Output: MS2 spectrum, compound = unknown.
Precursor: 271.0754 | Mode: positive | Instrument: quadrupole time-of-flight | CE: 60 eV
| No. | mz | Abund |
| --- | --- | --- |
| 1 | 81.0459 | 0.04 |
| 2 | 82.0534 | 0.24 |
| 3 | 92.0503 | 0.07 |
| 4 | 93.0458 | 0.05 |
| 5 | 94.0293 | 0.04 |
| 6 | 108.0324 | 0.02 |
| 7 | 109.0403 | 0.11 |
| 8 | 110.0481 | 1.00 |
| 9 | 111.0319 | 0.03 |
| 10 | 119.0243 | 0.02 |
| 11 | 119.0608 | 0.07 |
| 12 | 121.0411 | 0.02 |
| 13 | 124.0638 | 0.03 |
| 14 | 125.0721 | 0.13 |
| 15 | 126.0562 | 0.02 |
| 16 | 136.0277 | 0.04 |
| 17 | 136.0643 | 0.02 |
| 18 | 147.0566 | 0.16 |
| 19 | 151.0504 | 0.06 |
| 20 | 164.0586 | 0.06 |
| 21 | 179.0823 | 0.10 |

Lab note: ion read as [M+H]+, so M = 271.0754 - 1.0073 = 270.0681 Da.
38 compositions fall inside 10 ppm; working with C11H14N2O4S (+2.6 ppm; RDBE 6).
Main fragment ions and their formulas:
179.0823 C9H11N2O2+, loss of C2H4O2S
164.0586 C8H8N2O2+, loss of C3H7O2S
147.0566 C8H7N2O+, loss of C3H8O3S
125.0721 C6H9N2O+, loss of C5H6O3S
119.0608 C7H7N2+, loss of C4H8O4S
110.0481 C5H6N2O+, loss of C6H9O3S
109.0403 C5H5N2O+, loss of C6H10O3S
92.0503 C6H6N+, loss of C5H9NO4S
82.0534 C4H6N2+, loss of C7H9O4S
Portions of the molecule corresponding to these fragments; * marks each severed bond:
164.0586 *C(*)C(=O)Nc1ccc(OC)nc1
125.0721 *Nc1ccc(OC)nc1
110.0481 *Nc1ccc(O*)nc1
109.0403 *Nc1ccc(O*)nc1
The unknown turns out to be N-(6-methoxypyridin-3-yl)-1,1-dioxo-1lambda6-thiolane-3-carboxamide; its formula is C11H14N2O4S and its SMILES is COc1ccc(NC(=O)C2CCS(=O)(=O)C2)cn1.
The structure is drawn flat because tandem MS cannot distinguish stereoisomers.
